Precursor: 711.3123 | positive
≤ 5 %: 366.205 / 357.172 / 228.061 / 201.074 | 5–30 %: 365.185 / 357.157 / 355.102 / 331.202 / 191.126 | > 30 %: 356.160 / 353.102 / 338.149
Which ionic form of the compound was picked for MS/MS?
[2M+H]+
Which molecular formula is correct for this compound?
C19H21N3O4
Which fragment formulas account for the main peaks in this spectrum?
356.160 C19H22N3O4+, 338.149 C19H20N3O3+
Detected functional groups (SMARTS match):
amide, lactam, methoxy, benzene ring, pyridine
SMILES:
COc1cccc(Oc2ccc(C(=O)NC3CCC(=O)NC3C)nc2)c1
MS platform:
Bruker timsTOF Pro 2
Energy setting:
stepped 20/40/60 eV
CCS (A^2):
255.8
